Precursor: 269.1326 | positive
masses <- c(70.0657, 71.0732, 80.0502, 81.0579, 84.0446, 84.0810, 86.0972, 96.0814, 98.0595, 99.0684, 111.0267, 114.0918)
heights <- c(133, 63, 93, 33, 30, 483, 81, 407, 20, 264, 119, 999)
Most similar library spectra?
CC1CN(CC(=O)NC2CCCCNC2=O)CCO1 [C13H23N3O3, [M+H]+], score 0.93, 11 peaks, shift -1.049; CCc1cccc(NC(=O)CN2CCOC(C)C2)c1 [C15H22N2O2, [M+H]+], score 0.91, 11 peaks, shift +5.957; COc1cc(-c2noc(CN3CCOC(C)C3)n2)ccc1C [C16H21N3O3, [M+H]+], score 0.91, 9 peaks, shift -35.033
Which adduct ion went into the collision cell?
[M+H]+
Enter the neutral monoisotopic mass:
268.1245
Formula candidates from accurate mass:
C13H20N2O2S (+2.9 ppm), C18H17FO (-3.8 ppm), C8H21ClN6S (+6.1 ppm), C10H18F2N2O4 (+6.9 ppm); 19 CHNOPSFCl formulas within 10 ppm
Molecular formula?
C13H20N2O2S
Molecular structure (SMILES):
CC1CN(CC(=O)NCCc2cccs2)CCO1
Proper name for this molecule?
2-(2-methylmorpholin-4-yl)-N-[2-(thiophen-2-yl)ethyl]acetamide
MS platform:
Bruker timsTOF Pro 2
Which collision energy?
60 eV
Collision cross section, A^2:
161.7
